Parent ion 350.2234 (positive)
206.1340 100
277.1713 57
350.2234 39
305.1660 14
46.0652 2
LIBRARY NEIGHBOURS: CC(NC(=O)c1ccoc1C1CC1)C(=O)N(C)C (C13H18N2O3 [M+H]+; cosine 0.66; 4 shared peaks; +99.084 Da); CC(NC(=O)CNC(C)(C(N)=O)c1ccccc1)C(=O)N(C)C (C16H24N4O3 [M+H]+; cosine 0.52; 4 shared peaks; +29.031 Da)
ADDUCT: [M+H]+
CANDIDATE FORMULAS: C9H26F3N9O2 (-0.1 ppm), C14H29ClFN7 (+1.2 ppm), C19H28FN3O2 (-1.2 ppm), C14H28F5N3O (+2.5 ppm), C12H25F2N9O (+3.2 ppm); 11 CHNOPSFCl formulas within 5 ppm
FORMULA: C19H28FN3O2
FRAGMENTS: 305.1660 C17H22FN2O2+; 277.1713 C16H22FN2O+; 206.1340 C13H17FN+
NEUTRAL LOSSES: C2H7N (dimethylamine or ethylamine) to 305.1660
GROUPS: amide, tertiary amine, benzene ring, piperidine, aryl fluoride
SMILES: CC(NC(=O)CN1CCC(Cc2cccc(F)c2)CC1)C(=O)N(C)C
INSTRUMENT: Orbitrap ID-X
COLLISION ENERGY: 20% (normalized)
